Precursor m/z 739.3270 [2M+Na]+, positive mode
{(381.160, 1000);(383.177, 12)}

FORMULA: C20H23FN2O3
RDBE: 10
INSTRUMENT: Bruker timsTOF Pro 2
COLLISION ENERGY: stepped 20/40/60 eV
CCS: 260.3
